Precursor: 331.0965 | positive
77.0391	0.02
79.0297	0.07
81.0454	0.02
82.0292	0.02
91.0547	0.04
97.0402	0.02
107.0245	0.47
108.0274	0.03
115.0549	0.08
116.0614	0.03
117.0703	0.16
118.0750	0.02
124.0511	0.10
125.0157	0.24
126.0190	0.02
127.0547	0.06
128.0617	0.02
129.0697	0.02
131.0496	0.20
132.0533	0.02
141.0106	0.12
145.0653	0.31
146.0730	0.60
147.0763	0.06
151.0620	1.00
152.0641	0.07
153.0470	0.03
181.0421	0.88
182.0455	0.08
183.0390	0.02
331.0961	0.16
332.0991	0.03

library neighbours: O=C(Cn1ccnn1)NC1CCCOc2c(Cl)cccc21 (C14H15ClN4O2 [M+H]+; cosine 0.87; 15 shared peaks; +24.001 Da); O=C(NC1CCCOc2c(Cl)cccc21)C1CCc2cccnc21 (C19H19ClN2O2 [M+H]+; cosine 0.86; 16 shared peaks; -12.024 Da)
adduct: [M+H]+
candidate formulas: C12H16FN4O4P (-0.3 ppm), C14H14N6O2S (-2.0 ppm), C16H15ClN4O2 (+2.6 ppm), C10H17ClF2N4O4 (-4.3 ppm), C9H20ClFN6S2 (+8.7 ppm); 83 CHNOPSFCl formulas within 10 ppm
formula: C16H15ClN4O2
diagnostic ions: 125.0157 = chlorobenzyl; 91.0547 = benzyl/tropylium; 77.0391 = phenyl
rdbe: 11
groups: benzene ring, pyrimidine, aryl chloride
smiles: Cc1noc2ncnc(NC3CCCOc4c(Cl)cccc43)c12
instrument: Bruker timsTOF Pro 2
collision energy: 20/40/60 eV combined
ccs: 175.2
